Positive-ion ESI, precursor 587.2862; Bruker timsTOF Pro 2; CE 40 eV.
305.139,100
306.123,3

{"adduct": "[2M+Na]+", "formula": "C16H18N4O"}
